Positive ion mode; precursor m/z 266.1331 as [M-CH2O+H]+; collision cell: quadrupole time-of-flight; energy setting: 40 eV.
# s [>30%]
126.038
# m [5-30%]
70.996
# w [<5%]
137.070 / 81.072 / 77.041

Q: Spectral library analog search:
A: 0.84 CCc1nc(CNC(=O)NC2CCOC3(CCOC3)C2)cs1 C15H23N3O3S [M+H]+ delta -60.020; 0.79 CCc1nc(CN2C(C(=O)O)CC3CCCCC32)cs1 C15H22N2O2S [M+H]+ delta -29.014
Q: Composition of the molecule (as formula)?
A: C14H21N3O2S
Q: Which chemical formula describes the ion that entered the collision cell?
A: C13H20N3OS+
Q: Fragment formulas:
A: 126.038 C6H8NS+
Q: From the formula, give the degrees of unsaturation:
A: 6
Q: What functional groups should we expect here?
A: urea, thiazole
Q: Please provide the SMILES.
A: CC1OCCC1NC(=O)Nc1nc2c(s1)CCC2(C)C
Q: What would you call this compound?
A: 1-{4,4-dimethyl-4H,5H,6H-cyclopenta[d][1,3]thiazol-2-yl}-3-[(2R,3R)-2-methyloxolan-3-yl]urea
